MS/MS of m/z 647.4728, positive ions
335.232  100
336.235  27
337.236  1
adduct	[2M+Na]+
neutral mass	312.2413
formula	C17H32N2O3
rdbe	3
instrument	Bruker timsTOF Pro 2
collision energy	60 eV
ccs	261.5
